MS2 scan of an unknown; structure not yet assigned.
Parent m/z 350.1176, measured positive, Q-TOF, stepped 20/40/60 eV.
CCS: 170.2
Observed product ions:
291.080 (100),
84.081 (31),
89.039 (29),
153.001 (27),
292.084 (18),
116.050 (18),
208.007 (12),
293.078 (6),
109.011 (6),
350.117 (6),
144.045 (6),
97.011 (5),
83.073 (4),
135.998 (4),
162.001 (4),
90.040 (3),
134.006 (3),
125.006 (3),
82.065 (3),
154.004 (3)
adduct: [M+H]+
neutral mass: 349.1096
precursor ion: C16H20N3O4S+
fragments: 291.080 C14H15N2O3S+, 153.001 C7H5O2S+, 84.081 C5H10N+
diagnostic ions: 84.081 = tetrahydropyridinium (piperidine type)
formula: C16H19N3O4S
rdbe: 9
groups: amide, sulfonamide, benzene ring, piperidine
smiles: CNC(=O)C1CCCCN1S(=O)(=O)c1ccccc1-c1ccno1
name: N-methyl-1-[2-(1,2-oxazol-5-yl)benzenesulfonyl]piperidine-2-carboxamide
